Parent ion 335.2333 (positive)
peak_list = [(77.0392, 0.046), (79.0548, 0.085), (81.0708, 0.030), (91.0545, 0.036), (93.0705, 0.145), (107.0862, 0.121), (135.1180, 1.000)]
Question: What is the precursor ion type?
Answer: [M+H]+
Question: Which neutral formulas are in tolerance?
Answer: C12H30N8OS (-0.9 ppm), C19H30N2O3 (+1.1 ppm), C13H31N6O2P (+4.2 ppm); 16 CHNOPSFCl formulas within 10 ppm
Question: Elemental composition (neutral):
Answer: C19H30N2O3
Question: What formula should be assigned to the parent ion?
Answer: C19H31N2O3+
Question: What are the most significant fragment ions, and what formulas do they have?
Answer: 135.1180 C10H15+, 107.0862 C8H11+, 93.0705 C7H9+
Question: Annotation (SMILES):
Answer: CCC(C(=O)O)N1CCN(C(=O)C23CC4CC(CC(C4)C2)C3)CC1
Question: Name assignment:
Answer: 2-[4-(adamantane-1-carbonyl)piperazin-1-yl]butanoic acid
Question: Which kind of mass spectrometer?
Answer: Bruker timsTOF Pro 2
Question: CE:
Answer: 60 eV
Question: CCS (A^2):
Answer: 187.6
